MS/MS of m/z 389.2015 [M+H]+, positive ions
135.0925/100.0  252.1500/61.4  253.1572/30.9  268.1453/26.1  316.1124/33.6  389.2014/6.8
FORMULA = C20H28N4O2S
SMILES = n1c(CN2CCc3cc(S(=O)(=O)N(CC)CC)ccc32)cc2n1CCCC2
INSTRUMENT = Bruker timsTOF Pro 2
COLLISION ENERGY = 20 eV
CCS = 202.5
